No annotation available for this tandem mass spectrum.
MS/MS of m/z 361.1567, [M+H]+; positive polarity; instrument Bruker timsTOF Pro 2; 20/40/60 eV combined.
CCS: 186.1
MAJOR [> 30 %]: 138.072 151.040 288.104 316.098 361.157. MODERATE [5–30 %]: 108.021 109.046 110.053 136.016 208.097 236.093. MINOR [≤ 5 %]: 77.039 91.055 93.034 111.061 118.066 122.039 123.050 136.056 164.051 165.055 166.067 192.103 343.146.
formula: C19H21FN2O4
groups: amide; methoxy; benzene ring; aryl fluoride
smiles: COc1cccc(C(=O)N(C)C)c1OCC(=O)Nc1ccc(C)c(F)c1
name: 2-{[(3-fluoro-4-methylphenyl)carbamoyl]methoxy}-3-methoxy-N,N-dimethylbenzamide
